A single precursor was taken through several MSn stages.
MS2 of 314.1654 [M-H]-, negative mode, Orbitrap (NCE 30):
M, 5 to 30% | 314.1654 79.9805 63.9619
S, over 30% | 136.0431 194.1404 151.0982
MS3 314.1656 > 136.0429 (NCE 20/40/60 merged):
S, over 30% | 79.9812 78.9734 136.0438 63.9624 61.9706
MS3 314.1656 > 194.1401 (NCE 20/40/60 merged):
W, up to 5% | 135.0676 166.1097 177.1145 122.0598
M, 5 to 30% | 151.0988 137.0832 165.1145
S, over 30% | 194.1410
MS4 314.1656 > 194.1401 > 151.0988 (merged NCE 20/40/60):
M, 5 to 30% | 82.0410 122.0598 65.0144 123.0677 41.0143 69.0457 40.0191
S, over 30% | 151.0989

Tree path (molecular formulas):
C13H24N5O2S- -(C9H14N4)-> C4H10NO2S-
C13H24N5O2S- -(C4H8O2S)-> C9H16N5- -(C2H5N)-> C7H11N4-
{"formula": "C13H25N5O2S", "smiles": "CCCCS(=O)(=O)NCCNc1cc(NCC)nc(C)n1"}
